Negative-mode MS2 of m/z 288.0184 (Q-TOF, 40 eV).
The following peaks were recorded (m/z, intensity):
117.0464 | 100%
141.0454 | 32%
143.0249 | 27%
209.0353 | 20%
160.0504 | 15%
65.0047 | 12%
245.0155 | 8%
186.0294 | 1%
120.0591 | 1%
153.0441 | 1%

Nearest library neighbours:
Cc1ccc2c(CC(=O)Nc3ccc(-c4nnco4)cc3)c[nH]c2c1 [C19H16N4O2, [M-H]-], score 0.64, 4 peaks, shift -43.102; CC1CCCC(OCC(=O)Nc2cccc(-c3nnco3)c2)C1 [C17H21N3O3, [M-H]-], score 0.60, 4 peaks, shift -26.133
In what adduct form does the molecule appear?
[M-H]-
Mass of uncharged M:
289.0254
Molecular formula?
C13H8ClN3O3
Candidate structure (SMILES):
O=C(Nc1cccc(-c2nnco2)c1)c1ccc(Cl)o1
Give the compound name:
5-chloro-N-[3-(1,3,4-oxadiazol-2-yl)phenyl]furan-2-carboxamide
